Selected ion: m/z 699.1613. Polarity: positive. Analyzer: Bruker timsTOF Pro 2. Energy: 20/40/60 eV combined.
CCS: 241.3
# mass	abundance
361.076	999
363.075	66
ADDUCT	[2M+Na]+
FORMULA	C16H19ClN2O2S
PRECURSOR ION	C32H38Cl2N4NaO4S2+
